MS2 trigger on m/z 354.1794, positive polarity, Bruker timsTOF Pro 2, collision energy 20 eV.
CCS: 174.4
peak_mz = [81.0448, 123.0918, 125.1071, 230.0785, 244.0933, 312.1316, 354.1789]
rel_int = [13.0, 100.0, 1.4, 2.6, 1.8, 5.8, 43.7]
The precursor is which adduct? [M+H]+
Which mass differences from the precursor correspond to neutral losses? C3H6 (propene) to 312.1316
Identify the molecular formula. C18H22F3N3O
What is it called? 1-{[1-(propan-2-yl)-1H-pyrazol-5-yl]methyl}-5-[2-(trifluoromethyl)phenyl]pyrrolidin-3-ol
Enter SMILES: CC(C)n1nccc1CN1CC(O)CC1c1ccccc1C(F)(F)F
